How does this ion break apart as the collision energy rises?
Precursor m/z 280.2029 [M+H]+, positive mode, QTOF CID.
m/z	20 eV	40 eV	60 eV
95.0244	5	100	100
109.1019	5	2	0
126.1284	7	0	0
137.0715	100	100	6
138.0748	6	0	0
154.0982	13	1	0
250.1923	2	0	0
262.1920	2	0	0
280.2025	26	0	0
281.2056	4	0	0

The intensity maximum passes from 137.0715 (C7H9N2O+) at low energy to 95.0244 (C4H3N2O+) at high energy.
Question: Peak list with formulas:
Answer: 154.0982 C7H12N3O+; 137.0715 C7H9N2O+; 95.0244 C4H3N2O+
Question: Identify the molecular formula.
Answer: C15H25N3O2
Question: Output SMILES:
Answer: CCCn1cc(C(=O)NCC2CCOC2C(C)C)cn1
Question: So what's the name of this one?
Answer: N-{[(2R,3R)-2-(propan-2-yl)oxolan-3-yl]methyl}-1-propyl-1H-pyrazole-4-carboxamide
